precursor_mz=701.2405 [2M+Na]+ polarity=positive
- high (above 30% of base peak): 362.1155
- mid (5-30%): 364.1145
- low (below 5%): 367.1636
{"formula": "C15H21N3O4S", "instrument": "Bruker timsTOF Pro 2", "collision_energy": "20/40/60 eV combined", "ccs": "251.0"}
